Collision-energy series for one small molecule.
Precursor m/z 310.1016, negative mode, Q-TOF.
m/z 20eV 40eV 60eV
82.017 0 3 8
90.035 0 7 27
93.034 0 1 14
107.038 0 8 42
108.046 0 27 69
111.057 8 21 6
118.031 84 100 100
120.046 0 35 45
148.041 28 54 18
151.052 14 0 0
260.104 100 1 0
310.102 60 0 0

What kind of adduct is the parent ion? [M-H]-
Major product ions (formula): 260.104 C13H14N3O3-; 151.052 C7H7N2O2-; 120.046 C7H6NO-; 111.057 C5H7N2O-; 108.046 C6H6NO-; 107.038 C6H5NO-; 93.034 C6H5O-; 90.035 C6H4N-
Which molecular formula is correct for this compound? C14H15F2N3O3
Structure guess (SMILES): CCn1cc(OCC(=O)Nc2ccccc2OC(F)F)cn1
